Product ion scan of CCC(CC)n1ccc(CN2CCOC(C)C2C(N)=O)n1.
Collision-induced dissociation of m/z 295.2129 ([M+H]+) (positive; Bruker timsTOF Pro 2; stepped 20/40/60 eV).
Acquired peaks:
strong (>30%): 81.045 [C4H5N2+] 151.124 [C9H15N2+]
medium (5-30%): 250.192 [C14H24N3O+] 295.214 [C15H27N4O2+]
weak (<5%): 95.061 [C5H7N2+] 109.077 [C6H9N2+]
CCS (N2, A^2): 169.3
